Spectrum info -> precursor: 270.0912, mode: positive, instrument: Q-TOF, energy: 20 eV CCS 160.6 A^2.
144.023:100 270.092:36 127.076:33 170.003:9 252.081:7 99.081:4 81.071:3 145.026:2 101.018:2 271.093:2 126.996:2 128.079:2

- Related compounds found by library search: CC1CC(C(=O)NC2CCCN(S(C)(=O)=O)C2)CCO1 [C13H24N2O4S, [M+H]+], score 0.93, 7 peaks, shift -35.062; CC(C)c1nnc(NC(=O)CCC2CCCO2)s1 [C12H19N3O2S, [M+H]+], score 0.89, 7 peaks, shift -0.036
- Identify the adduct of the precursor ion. [M+H]+
- Determine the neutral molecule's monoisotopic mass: 269.0834
- Which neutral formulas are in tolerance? C11H15N3O3S (+1.9 ppm), C10H20ClNO3S (-4.9 ppm), C11H15F4NS (-8.2 ppm), C13H13F2NO3 (-9.0 ppm); 26 CHNOPSFCl formulas within 10 ppm
- Provide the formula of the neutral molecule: C11H15N3O3S
- Ion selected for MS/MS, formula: C11H16N3O3S+
- Which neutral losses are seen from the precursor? H2O (water) to 252.081
- What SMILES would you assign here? CC1CC(C(=O)Nc2ncc(C(N)=O)s2)CCO1
- What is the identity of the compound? 2-(2-methyloxane-4-amido)-1,3-thiazole-5-carboxamide
